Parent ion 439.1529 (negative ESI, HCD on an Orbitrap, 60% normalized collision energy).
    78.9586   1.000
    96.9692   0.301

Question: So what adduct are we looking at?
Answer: [M-H]-
Question: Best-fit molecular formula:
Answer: C21H29O8P
Question: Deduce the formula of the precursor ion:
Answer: C21H28O8P-
Question: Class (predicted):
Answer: Steroids and steroid derivatives / Pregnane steroids
Question: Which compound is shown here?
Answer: Prednisolone phosphate
Question: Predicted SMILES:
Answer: CC12C=CC(=O)C=C1CCC1C2C(O)CC2(C)C1CCC2(O)C(=O)COP(=O)(O)O
